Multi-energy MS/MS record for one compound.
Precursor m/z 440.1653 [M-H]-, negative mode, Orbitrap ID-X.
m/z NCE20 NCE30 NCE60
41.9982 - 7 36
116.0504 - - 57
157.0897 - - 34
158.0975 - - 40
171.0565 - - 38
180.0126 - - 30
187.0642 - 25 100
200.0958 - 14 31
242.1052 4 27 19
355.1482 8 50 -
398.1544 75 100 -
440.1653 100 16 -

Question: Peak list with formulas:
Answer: 398.1544 C21H24N3O3S-, 355.1482 C20H23N2O2S-, 242.1052 C14H14N2O2-, 180.0126 C8H6NO2S-, 158.0975 C11H12N-, 157.0897 C11H11N-, 116.0504 C8H6N-, 41.9982 CNO-
Question: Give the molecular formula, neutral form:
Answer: C23H27N3O4S
Question: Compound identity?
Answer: N-(3-ETHYL-4-{4-METHYL-3-[(2,4,6-TRIMETHYLPHENYL)SULFAMOYL]PHENYL}-1,2-OXAZOL-5-YL)ACETAMIDE
Question: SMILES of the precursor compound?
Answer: CCc1noc(NC(C)=O)c1-c1ccc(C)c(S(=O)(=O)Nc2c(C)cc(C)cc2C)c1
